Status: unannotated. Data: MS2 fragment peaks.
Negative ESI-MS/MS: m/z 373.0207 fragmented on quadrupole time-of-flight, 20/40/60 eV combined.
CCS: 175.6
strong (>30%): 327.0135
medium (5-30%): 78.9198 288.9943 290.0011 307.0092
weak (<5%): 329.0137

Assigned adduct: [M+HCOO]-. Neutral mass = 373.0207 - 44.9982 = 328.0225 Da.
Elemental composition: C13H14BrFN2O2, +0.7 ppm, RDBE 7.
Annotated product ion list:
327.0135 C13H13BrFN2O2-, loss of formic acid from the adduct (CH2O2)
307.0092 C13H12BrN2O2-, loss of CH3FO2
78.9198 Br-, loss of C14H15FN2O4; bromide
Bond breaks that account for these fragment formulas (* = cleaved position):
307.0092 *c1cc(Br)ccc1C(=O)N1CC(C)C(C(N)=O)C1
Note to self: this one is CC1CN(C(=O)c2ccc(Br)cc2F)CC1C(N)=O, C13H14BrFN2O2.
